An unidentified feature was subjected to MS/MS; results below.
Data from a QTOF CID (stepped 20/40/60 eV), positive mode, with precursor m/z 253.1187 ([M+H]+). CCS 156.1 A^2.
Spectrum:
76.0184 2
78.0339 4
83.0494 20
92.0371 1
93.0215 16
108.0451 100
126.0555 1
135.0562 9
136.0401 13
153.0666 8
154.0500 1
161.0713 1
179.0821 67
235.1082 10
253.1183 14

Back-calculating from [M+H]+, 253.1187 - 1.0073 yields a neutral mass of 252.1114 Da.
How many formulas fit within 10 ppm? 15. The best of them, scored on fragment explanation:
C12H16N2O4 +1.7 ppm, 100%
C7H17ClN6O2 +5.0 ppm, 45%
C10H13FN6O -8.2 ppm, 87%
C12H19ClF2O +8.6 ppm, 12%
C11H19F2O2P +9.3 ppm, 12%
Flag: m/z 136.0401 has no C10H13FN6O-derived formula; C12H16N2O4 gives C7H6NO2+.
In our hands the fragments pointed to C12H16N2O4: +1.7 ppm, RDBE 6.
How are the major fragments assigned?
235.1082 C12H15N2O3+, loss of water (H2O)
179.0821 C9H11N2O2+, loss of C3H6O2 (methyl acetate or propionic acid)
153.0666 C7H9N2O2+, loss of C5H8O2
136.0401 C7H6NO2+, loss of C5H11NO2
135.0562 C7H7N2O+, loss of C5H10O3
108.0451 C6H6NO+, loss of C6H11NO3
93.0215 C5H3NO+, loss of C7H14NO3
83.0494 C5H7O+, loss of C7H10N2O3
78.0339 C5H4N+, loss of C7H13NO4
Putative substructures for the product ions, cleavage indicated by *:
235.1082 *C(=O)C(C)C(C)NC(=O)c1cc(OC)ccn1
179.0821 *C(C)NC(=O)c1cc(OC)ccn1
153.0666 *NC(=O)c1cc(OC)ccn1
136.0401 *C(=O)c1cc(OC)ccn1
The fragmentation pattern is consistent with COc1ccnc(C(=O)NC(C)C(C)C(=O)O)c1, formula C12H16N2O4.
Note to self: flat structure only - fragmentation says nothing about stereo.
